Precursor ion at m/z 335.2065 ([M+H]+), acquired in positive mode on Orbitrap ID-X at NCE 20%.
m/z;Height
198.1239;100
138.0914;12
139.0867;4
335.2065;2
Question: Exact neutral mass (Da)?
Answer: 334.2005
Question: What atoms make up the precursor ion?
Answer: C17H27N4O3+
Question: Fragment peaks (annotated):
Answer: 198.1239 C9H16N3O2+, 139.0867 C7H11N2O+, 138.0914 C8H12NO+
Question: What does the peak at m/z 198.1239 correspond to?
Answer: C9H16N3O2+
Question: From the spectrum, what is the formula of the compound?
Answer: C17H26N4O3
Question: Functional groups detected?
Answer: amide, tertiary amine, urea, piperidine, pyrrolidine, furan
Question: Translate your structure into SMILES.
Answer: CNC(=O)CN1CCC(NC(=O)N2CCC(c3ccco3)C2)CC1
